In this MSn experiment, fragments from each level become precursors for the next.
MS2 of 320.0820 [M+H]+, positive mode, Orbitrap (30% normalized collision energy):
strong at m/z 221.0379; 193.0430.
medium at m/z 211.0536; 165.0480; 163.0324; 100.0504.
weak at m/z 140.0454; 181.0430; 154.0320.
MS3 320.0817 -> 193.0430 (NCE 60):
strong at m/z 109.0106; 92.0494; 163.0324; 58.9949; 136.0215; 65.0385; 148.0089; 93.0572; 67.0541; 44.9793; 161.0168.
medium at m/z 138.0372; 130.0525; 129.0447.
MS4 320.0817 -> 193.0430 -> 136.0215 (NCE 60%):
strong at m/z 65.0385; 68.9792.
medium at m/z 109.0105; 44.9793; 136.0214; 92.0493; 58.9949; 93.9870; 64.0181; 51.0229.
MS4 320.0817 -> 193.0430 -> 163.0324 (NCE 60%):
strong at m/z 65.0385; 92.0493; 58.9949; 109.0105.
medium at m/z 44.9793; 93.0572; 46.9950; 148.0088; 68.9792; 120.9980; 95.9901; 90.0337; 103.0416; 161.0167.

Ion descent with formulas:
C13H14N5O3S+ -(C4H5N3O2)-> C9H9N2OS+ -(C2H3NO)-> C7H6NS+
C13H14N5O3S+ -(C4H5N3O2)-> C9H9N2OS+ -(CH2O)-> C8H7N2S+
Q: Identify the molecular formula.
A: C13H13N5O3S
Q: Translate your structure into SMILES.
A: Cc1noc(NC(=O)Cn2cnc3sc(C)c(C)c3c2=O)n1
